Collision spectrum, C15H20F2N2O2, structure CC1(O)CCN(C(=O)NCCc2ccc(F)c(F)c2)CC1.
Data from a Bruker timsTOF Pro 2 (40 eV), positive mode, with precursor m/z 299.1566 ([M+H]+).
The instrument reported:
# over 30%
82.066 [C5H8N+], 98.097 [C6H12N+], 141.051 [C8H7F2+]
# 5 to 30%
69.070 [C5H9+], 79.055, 81.070 [C6H9+], 95.050 [C6H7O+], 101.039 [C8H5+], 121.045 [C8H6F+], 136.056, 156.062 [C8H8F2N+]
# up to 5%
67.055 [C5H7+], 71.087 [C5H11+], 91.054 [C7H7+], 109.045 [C7H6F+], 115.036 [C6H5F2+], 142.087 [C7H12NO2+], 213.084 [C10H11F2N2O+]
CCS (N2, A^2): 166.4
